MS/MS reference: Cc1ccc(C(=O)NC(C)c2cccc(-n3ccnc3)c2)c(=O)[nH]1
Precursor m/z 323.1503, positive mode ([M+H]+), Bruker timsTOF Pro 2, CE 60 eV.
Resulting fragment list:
80.049	31
105.058	65
108.045	42
117.070	29
130.066	27
136.040	100
156.068	43
169.076	28
171.092	89
172.091	59
173.095	71
188.119	43
